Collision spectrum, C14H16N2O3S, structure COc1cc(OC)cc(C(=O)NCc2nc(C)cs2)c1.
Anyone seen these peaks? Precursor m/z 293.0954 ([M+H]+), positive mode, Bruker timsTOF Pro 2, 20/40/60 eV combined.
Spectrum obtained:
77.0385 16 C6H5+
79.0177 7
92.0260 6 C6H4O+
94.0414 5 C6H6O+
107.0131 14
107.0495 8 C7H7O+
112.0218 8 C5H6NS+
122.0366 43 C7H6O2+
137.0601 29 C8H9O2+
165.0550 100 C9H9O3+
276.0690 4 C14H14NO3S+
293.0957 14 C14H17N2O3S+
